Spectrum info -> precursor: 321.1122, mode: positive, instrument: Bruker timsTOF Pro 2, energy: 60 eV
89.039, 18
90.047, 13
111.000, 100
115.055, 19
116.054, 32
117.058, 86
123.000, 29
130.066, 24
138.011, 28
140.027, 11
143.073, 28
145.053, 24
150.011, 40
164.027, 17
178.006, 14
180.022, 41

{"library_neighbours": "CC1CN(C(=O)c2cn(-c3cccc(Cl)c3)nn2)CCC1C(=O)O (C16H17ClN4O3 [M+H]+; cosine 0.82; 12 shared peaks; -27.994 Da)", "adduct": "[M+H]+", "formula": "C15H17ClN4O2", "smiles": "CC1CCOCCN1C(=O)c1cn(-c2cccc(Cl)c2)nn1", "name": "4-[1-(3-chlorophenyl)-1H-1,2,3-triazole-4-carbonyl]-5-methyl-1,4-oxazepane"}
